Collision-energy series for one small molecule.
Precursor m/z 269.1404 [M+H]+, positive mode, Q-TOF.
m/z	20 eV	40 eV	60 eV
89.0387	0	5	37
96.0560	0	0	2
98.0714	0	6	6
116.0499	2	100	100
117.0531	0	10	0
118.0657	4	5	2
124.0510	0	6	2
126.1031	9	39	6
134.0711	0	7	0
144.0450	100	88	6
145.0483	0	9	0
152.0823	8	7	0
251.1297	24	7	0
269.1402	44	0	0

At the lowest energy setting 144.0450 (C9H6NO+) is the base peak; at the highest, 116.0499 (C8H6N+) is.
Which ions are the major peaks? 251.1297 C15H15N4+; 144.0450 C9H6NO+; 126.1031 C6H12N3+; 116.0499 C8H6N+
Which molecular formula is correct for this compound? C15H16N4O
Enter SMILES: n1[nH]c(CC)c(C)c1NC(=O)c1cccc2cc[nH]c12
Assigned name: N-(5-ethyl-4-methyl-1H-pyrazol-3-yl)-1H-indole-7-carboxamide
